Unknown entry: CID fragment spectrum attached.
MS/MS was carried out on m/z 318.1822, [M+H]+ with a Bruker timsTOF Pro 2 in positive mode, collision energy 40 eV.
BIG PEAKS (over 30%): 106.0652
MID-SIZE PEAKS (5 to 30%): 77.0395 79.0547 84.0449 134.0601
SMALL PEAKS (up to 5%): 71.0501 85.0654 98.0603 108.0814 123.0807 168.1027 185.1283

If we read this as [M+H]+, the neutral should be 318.1822 - 1.0073 = 317.1749 Da.
Filtering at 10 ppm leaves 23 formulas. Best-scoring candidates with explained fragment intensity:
C10H23N9OS +0.9 ppm, 100%
C17H23N3O3 +3.1 ppm, 100%
C11H24N7O2P +6.3 ppm, 100%
C10H20FN9O2 +8.0 ppm, 100%
C12H21F2N7O -8.3 ppm, 99%
Rather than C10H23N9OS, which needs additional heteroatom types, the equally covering C17H23N3O3 is selected (+3.1 ppm, RDBE 8).
Explaining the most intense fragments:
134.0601 C8H8NO+, loss of C9H16N2O2
106.0652 C7H8N+, loss of C10H16N2O3
84.0449 C4H6NO+, loss of C13H18N2O2
79.0547 C6H7+, loss of C11H17N3O3
77.0395 C6H5+, loss of C11H19N3O3
Substructure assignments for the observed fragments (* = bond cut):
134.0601 *C(=O)c1[nH]ccc1C1CC1
106.0652 *c1[nH]ccc1C1CC1
Taken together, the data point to O=C1CCC(NC(=O)c2[nH]ccc2C2CC2)C(C2CCCO2)N1 (C17H23N3O3).
